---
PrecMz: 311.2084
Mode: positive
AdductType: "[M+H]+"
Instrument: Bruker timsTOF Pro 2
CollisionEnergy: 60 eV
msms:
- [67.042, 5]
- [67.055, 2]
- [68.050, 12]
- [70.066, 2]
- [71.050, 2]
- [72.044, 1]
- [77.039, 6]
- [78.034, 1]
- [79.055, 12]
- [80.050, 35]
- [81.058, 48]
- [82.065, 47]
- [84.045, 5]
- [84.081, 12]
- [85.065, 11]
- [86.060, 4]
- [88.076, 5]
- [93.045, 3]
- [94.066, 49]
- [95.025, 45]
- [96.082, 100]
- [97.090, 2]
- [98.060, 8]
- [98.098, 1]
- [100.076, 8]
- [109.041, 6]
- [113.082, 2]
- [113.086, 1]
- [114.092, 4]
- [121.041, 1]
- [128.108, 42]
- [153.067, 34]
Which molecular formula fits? C15H26N4O3
Structure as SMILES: COCCn1ccc(C(=O)N(C)CC2CC(OC)CN2C)n1
